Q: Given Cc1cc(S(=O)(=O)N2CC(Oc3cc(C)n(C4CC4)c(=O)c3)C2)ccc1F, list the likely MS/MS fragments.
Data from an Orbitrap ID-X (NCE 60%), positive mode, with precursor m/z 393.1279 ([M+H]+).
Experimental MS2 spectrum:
-----
65.0381 = 2
83.0287 = 6
95.0848 = 4
109.0443 = 72
127.0548 = 32
137.0505 = 100
150.0543 = 3
166.0858 = 4
173.0063 = 20
-----
